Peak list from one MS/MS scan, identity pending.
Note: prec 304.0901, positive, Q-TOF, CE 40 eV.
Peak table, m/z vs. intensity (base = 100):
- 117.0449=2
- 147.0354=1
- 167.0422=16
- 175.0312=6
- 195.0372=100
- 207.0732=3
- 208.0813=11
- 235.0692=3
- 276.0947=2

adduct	[M+H-NH3]+
formula	C15H14F2N4O2
groups	amide, benzene ring, pyrrolidine, imidazole
smiles	NC(=O)C12CC(CN1C(=O)c1ccc3[nH]c(C(F)F)nc3c1)C2
